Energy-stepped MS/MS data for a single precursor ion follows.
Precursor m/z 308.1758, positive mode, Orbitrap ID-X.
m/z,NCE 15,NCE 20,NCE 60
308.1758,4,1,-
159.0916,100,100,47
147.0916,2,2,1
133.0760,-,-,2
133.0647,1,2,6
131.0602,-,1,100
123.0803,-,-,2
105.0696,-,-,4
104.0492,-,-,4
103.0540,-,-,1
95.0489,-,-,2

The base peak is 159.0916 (C10H11N2+) when the collision energy is low and 131.0602 (C8H7N2+) when it is high.
1. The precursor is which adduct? [M+H]+
2. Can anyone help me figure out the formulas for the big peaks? 159.0916 C10H11N2+, 131.0602 C8H7N2+
3. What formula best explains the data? C19H21N3O
4. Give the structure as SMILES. c1cccc2c(CNC(=O)c3cc(C)cc(C)c3)nn(CC)c12
5. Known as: N-[(1-ethyl-1H-indazol-3-yl)methyl]-3,5-dimethylbenzamide
